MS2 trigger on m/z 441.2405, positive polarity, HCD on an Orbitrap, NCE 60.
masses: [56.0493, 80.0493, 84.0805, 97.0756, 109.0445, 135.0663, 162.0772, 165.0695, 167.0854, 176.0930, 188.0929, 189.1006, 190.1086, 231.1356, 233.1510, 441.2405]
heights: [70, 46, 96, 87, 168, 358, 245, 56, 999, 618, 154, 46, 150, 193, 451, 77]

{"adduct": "[M+H]+", "formula": "C26H28N6O", "smiles": "Cc1nnc2ccc(N3CCCN(C(=O)CC(c4ccccc4)c4ccccc4)CC3)nn12"}
